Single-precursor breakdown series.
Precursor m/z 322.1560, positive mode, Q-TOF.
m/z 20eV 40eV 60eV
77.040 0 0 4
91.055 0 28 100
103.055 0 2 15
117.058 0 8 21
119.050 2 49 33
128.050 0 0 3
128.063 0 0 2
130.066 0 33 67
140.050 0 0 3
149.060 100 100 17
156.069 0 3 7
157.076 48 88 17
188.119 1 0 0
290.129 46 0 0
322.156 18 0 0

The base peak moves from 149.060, C9H9O2+, at the lowest energy to 91.055, C7H7+, at the highest.
{"adduct": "[M+H]+", "fragments": "290.129 C18H16N3O+, 157.076 C10H9N2+, 149.060 C9H9O2+, 130.066 C9H8N+, 119.050 C8H7O+, 117.058 C8H7N+, 103.055 C8H7+, 91.055 C7H7+", "formula": "C19H19N3O2", "smiles": "COCc1ccccc1C(=O)NCc1ccccc1-n1cccn1"}
